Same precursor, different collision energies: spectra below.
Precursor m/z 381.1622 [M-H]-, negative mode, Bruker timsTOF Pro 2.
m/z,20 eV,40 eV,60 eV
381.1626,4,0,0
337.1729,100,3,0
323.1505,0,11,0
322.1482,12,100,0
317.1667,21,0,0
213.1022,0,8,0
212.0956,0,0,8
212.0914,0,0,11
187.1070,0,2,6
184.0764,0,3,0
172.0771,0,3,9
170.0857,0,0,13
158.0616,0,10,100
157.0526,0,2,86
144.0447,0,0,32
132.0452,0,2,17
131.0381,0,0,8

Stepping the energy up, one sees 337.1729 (C21H22FN2O-) lose its lead to 158.0616 (C10H8NO-).
{"fragments": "337.1729 C21H22FN2O-; 158.0616 C10H8NO-; 157.0526 C10H7NO-; 144.0447 C9H6NO-; 132.0452 C8H6NO-", "formula": "C22H23FN2O3", "smiles": "COc1ccc2[nH]cc(C3CCN(C(C(=O)O)c4ccc(F)cc4)CC3)c2c1"}
